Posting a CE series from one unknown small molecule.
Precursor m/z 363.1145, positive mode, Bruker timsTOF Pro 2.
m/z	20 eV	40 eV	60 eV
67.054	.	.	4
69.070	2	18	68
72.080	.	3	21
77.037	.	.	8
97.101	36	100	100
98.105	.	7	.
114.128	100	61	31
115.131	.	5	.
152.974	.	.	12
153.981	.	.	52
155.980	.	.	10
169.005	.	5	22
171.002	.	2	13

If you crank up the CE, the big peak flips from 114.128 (C7H16N+) to 97.101 (C7H13+).
Name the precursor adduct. [M+H]+. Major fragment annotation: 169.005 C8H6ClO2+; 153.981 C7H3ClO2+; 152.974 C7H2ClO2+; 114.128 C7H16N+; 97.101 C7H13+; 72.080 C4H10N+. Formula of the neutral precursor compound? C15H23ClN2O4S. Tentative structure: c1c(Cl)cc(C(=O)OC)cc1S(=O)(=O)NC(C)(CN)CC(C)C.
